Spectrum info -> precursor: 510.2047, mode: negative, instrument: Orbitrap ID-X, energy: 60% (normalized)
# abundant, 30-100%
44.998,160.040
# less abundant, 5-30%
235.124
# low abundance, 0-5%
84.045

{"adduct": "[M+HCOO]-", "formula": "C26H28FN3O4", "precursor_ion": "C27H29FN3O6-", "fragments": "84.045 C4H6NO-", "groups": "amide; imide; benzene ring; piperidine; aryl fluoride", "smiles": "Cc1ccc2c(c1)C(=O)N(CCCC(=O)N1CCC(C(=O)NCc3ccc(F)cc3)CC1)C2=O"}
